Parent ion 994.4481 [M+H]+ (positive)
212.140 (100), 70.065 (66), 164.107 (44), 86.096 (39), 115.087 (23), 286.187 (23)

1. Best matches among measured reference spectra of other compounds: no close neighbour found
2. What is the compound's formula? C43H67N11O12S2
3. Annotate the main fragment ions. 286.187 C12H24N5O3+, 86.096 C5H12N+, 70.065 C4H8N+
4. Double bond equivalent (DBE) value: 16
5. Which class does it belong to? Amino acids, peptides, and analogues
6. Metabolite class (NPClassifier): Amino acids and Peptides > Oligopeptides
7. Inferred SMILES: CCOc1ccc(CC2NC(=O)CCSSCC(C(=O)N3CCCC3C(=O)NC(CCCN)C(=O)NCC(N)=O)NC(=O)C(CC(N)=O)NC(=O)C(C(C)O)NC(=O)C(C(C)CC)NC2=O)cc1
8. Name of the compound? Atosiban
9. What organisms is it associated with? Taiwanofungus camphoratus
10. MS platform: Orbitrap ID-X
11. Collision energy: NCE 20/30/60 merged
